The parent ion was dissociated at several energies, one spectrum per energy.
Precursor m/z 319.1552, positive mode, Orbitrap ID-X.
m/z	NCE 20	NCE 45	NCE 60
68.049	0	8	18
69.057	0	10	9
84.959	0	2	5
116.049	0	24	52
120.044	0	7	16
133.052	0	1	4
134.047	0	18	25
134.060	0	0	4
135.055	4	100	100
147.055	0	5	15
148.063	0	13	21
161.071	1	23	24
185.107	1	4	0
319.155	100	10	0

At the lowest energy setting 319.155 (C19H19N4O+) is the base peak; at the highest, 135.055 (C7H7N2O+) is.
In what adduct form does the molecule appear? [M+H]+
Major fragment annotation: 161.071 C9H9N2O+, 148.063 C8H8N2O+, 147.055 C8H7N2O+, 135.055 C7H7N2O+, 134.047 C7H6N2O+, 120.044 C7H6NO+, 116.049 C8H6N+, 69.057 C4H7N+
Formula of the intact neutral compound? C19H18N4O
Best-matching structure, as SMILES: N#Cc1cccc(CN2CCN(c3nc4ccccc4o3)CC2)c1
